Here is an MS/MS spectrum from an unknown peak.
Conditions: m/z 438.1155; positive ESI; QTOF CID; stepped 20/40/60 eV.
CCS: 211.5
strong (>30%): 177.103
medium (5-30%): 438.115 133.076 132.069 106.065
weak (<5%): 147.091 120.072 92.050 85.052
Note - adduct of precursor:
[M+H]+
Proposed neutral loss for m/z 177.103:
C12H8ClN3S
Molecular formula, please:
C22H20ClN5OS
Give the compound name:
5-(4-chlorophenyl)-N-{[6-(morpholin-4-yl)pyridin-3-yl]methyl}thieno[2,3-d]pyrimidin-4-amine
Connectivity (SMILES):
Clc1ccc(-c2csc3ncnc(NCc4ccc(N5CCOCC5)nc4)c23)cc1
